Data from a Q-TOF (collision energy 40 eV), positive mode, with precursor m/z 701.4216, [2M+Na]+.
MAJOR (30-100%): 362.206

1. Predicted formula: C17H29N3O4
2. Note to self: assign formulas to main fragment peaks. 362.206 C17H29N3NaO4+
